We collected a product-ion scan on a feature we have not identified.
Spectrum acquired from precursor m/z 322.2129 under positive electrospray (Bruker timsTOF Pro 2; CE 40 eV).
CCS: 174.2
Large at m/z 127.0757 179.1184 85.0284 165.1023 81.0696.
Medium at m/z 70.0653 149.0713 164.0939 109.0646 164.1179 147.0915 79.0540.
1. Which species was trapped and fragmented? [M+H]+
2. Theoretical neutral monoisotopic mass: 321.2052
3. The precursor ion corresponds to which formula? C17H28N3O3+
4. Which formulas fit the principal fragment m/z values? 179.1184 C10H15N2O+, 127.0757 C7H11O2+, 85.0284 C4H5O2+
5. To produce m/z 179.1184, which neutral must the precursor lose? C7H13NO2
6. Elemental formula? C17H27N3O3
7. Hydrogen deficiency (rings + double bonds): 6
8. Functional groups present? amide; methoxy; pyrrolidine; pyrazole
9. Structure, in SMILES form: COc1c(C2CCCN2C(=O)CCC2CCCO2)c(C)nn1C
